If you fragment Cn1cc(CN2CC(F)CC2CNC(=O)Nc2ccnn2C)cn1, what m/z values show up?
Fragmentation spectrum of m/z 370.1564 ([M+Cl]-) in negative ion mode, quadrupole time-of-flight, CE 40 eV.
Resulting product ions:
DOMINANT [>30%] | 96.056
INTERMEDIATE [5-30%] | 81.032, 96.059
CCS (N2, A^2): 185.9
